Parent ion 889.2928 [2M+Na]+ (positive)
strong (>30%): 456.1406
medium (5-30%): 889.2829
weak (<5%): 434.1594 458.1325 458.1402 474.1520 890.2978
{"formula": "C16H22F3N7O2S", "instrument": "Bruker timsTOF Pro 2", "collision_energy": "20/40/60 eV combined", "ccs": "280.8"}
